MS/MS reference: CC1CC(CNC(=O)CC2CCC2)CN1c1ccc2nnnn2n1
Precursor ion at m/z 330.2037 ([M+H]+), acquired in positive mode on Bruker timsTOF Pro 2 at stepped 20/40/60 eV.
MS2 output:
- >30%: 330.2038 [C16H24N7O+], 274.1922, 161.1083 [C10H13N2+]
- 5-30%: 209.1656 [C12H21N2O+], 194.1547 [C12H20NO+], 178.1351, 149.1082 [C9H13N2+], 146.0843 [C9H10N2+], 145.0775, 134.0976 [C9H12N+], 124.0768 [C7H10NO+], 98.0970 [C6H12N+], 96.0812 [C6H10N+], 95.0624, 84.0813 [C5H10N+]
- <5%: 247.1812, 147.0921 [C9H11N2+], 144.0819, 133.0780 [C8H9N2+], 81.0704 [C6H9+]
CCS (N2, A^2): 182.2
